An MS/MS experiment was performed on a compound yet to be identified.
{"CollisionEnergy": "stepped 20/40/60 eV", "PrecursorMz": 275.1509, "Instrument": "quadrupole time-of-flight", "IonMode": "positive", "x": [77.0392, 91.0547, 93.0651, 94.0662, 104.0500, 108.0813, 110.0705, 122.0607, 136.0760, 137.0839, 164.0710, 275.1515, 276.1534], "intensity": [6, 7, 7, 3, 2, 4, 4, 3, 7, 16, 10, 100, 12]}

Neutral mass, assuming [M+H]+: 275.1509 - 1.0073 = 274.1436 Da.
Formula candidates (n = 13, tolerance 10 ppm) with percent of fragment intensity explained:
C11H19FN4O3 -1.8 ppm, 70%
C14H18N4O2 +2.4 ppm, 86%
C9H19ClN8 +5.5 ppm, 74%
Formula C14H18N4O2 matches the most product ion signal (+2.4 ppm, 8 rings plus double bonds).
Product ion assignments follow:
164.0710 C9H10NO2+, loss of C5H9N3
136.0760 C8H10NO+, loss of C6H9N3O
122.0607 C7H8NO+, loss of C7H11N3O
110.0705 C5H8N3+, loss of C9H11NO2
108.0813 C7H10N+, loss of C7H9N3O2
Each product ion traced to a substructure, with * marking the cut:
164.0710 *C(=O)c1cc(O)nc(C(C)C)c1
136.0760 *c1cc(O)nc(C(C)C)c1
110.0705 *N(C)c1cnn(C)c1
The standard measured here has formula C14H18N4O2 and structure n1(C)cc(N(C)C(=O)c2cc(O)nc(C(C)C)c2)cn1.
